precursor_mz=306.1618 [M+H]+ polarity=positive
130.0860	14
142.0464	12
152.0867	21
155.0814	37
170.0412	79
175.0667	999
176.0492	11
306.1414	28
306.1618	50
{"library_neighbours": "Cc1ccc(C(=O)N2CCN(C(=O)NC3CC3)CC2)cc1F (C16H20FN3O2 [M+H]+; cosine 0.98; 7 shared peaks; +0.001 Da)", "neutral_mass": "305.1540", "formula": "C16H20FN3O2", "fragments": "175.0667 C10H8FN2+", "groups": "alcohol; tertiary amine; benzene ring; morpholine; pyrazole; aryl fluoride", "smiles": "OCCC1COCCN1Cc1ccn(-c2cccc(F)c2)n1", "instrument": "Orbitrap ID-X", "collision_energy": "NCE 30%"}
